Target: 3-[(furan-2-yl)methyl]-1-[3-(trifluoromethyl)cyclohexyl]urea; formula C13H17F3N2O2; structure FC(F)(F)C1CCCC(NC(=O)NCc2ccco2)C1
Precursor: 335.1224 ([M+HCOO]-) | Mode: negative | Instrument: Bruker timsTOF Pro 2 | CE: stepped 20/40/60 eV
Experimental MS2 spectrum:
[289.118]=100 / [269.112]=89 /
[96.047]=52 / [335.124]=35 /
[78.036]=6 / [142.051]=5 /
[139.050]=3
